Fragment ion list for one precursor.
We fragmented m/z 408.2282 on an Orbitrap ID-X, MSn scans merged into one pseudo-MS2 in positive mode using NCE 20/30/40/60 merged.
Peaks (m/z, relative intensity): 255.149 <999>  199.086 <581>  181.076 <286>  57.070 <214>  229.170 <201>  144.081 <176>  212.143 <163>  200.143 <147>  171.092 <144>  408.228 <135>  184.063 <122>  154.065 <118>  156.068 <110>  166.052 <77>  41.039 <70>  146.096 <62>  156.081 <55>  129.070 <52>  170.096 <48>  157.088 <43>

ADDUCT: [M+H]+
DIAGNOSTIC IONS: 57.070 = butyl cation
FORMULA: C24H29N3O3
GROUPS: methoxy, urea, benzene ring, indole
SMILES: COc1ccc(OC)c(NC(=O)N2CCc3cn(CC(C)C)c4cccc(c34)C2)c1
NAME: N-(2,5-dimethoxyphenyl)-1-isobutyl-1,3,4,6-tetrahydro-5H-azepino[5,4,3-cd]indole-5-carboxamide
